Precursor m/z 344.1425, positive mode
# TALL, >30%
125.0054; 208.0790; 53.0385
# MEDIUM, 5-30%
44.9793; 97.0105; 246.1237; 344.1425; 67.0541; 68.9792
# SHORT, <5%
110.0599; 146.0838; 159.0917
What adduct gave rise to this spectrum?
[M+H]+
Predicted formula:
C18H21N3O2S
Peak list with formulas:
246.1237 C13H16N3O2+, 208.0790 C11H14NOS+, 125.0054 C6H5OS+, 97.0105 C5H5S+, 53.0385 C4H5+
Which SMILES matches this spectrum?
c1(C)csc(C(=O)N2CCC(COc3ccc(C4CC4)nn3)C2)c1
Instrument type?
Orbitrap ID-X, MSn scans merged into one pseudo-MS2
Which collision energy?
merged NCE 20/30/40/45/60
